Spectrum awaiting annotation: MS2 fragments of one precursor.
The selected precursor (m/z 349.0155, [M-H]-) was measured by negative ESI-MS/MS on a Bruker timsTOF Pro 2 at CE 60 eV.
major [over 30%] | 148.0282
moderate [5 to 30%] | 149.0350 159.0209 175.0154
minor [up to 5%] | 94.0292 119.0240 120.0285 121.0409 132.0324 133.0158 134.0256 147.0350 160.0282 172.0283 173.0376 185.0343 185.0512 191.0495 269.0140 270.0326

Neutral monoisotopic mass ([M-H]-): 349.0155 + 1.0073 = 350.0228 Da
Taking C16H12Cl2N2O3 from the 148 candidates at 10 ppm (+0.8 ppm error, RDBE 11).
How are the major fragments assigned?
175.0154 C8H3N2O3-, loss of C8H8Cl2
172.0283 C9H4N2O2-, loss of C7H7Cl2O
159.0209 C8H3N2O2-, loss of C8H8Cl2O
148.0282 C7H4N2O2-, loss of C9H7Cl2O
134.0256 C7H4NO2-, loss of C9H7Cl2NO
Structure: O=C(CCc1cccc(Cl)c1Cl)Nc1ccc2oc(=O)[nH]c2c1 (C16H12Cl2N2O3).
